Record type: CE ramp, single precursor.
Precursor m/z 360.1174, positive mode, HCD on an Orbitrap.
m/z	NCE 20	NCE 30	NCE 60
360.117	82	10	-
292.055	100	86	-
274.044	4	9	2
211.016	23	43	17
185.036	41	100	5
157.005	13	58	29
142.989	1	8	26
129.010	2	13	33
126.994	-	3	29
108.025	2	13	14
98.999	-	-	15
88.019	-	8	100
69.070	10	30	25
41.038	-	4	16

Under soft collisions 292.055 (C12H13ClF2NO3+) leads; under hard collisions 88.019 (C3H3FNO+) leads.
Which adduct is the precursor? [M+H]+. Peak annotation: 292.055 C12H13ClF2NO3+; 211.016 C10H8ClO3+; 185.036 C9H10ClO2+; 157.005 C7H6ClO2+; 142.989 C6H4ClO2+; 129.010 C6H6ClO+; 126.994 C6H4ClO+; 108.025 C3H4F2NO+. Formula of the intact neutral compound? C17H20ClF2NO3. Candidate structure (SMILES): O=C(c1cc(Cl)c2c(c1)OCCCO2)N(CC(F)F)CC1CCC1.
